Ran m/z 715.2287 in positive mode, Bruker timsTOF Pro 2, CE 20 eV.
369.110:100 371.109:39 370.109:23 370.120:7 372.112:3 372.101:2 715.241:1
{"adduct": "[2M+Na]+", "formula": "C17H19ClN4O2", "rdbe": "10"}
